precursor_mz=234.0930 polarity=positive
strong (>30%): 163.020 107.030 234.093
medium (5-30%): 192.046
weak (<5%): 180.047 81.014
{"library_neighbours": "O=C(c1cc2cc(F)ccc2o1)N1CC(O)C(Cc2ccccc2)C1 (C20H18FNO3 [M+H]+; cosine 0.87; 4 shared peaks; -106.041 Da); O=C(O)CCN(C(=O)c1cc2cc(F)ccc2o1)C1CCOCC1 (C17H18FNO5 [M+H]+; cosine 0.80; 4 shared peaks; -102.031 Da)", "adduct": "[M+H-H2O]+", "candidate_formulas": "C13H14FNO3 (+2.1 ppm), C9H13N7S (+3.9 ppm), C8H17N3O4S (+9.2 ppm); 16 CHNOPSFCl formulas within 10 ppm", "formula": "C13H14FNO3", "rdbe": "7", "smiles": "CC(CO)CNC(=O)c1cc2cccc(F)c2o1", "name": "7-fluoro-N-(3-hydroxy-2-methylpropyl)-1-benzofuran-2-carboxamide", "instrument": "Bruker timsTOF Pro 2", "collision_energy": "stepped 20/40/60 eV", "ccs": "148.6"}
